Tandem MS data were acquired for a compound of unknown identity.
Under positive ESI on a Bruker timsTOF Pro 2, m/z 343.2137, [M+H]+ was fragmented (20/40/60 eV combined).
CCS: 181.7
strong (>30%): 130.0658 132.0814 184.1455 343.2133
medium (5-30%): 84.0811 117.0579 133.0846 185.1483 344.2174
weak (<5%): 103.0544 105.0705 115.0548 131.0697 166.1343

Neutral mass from [M+H]+: 343.2137 - 1.0073 = 342.2064 Da.
For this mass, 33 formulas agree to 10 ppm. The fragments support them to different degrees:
C16H27FN4O3 -0.9 ppm, 78%
C10H28FN8O2P +2.2 ppm, 60%
C19H26N4O2 +2.5 ppm, 91%
C12H23FN10O +7.0 ppm, 90%
C16H30N4O2S -7.4 ppm, 78%
Formula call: C19H26N4O2 | +2.5 ppm | RDBE 9
Observed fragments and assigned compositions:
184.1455 C9H18N3O+, loss of C10H9NO
132.0814 C9H10N+, loss of C10H17N3O2
130.0658 C9H8N+, loss of C10H19N3O2
117.0579 C8H7N+, loss of C11H20N3O2
84.0811 C5H10N+, loss of C14H17N3O2; tetrahydropyridinium (piperidine type)
Candidate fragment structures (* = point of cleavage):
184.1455 *N1CCCC(N2CCNCC2=O)C1
132.0814 *C1Cc2ccccc2CN1
130.0658 *C1Cc2ccccc2CN1
117.0579 *Cc1ccccc1CN*
Structure: O=C(C1Cc2ccccc2CN1)N1CCCC(N2CCNCC2=O)C1 (C19H26N4O2).
